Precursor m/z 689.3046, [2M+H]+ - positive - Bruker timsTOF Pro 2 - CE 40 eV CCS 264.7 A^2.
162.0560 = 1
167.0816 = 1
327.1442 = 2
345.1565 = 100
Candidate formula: C17H20N4O4. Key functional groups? amide, pyridine, pyrazole. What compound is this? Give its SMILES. Cn1cc(OC2COCC2NC(=O)c2cc(C3CC3)[nH]c(=O)c2)cn1.
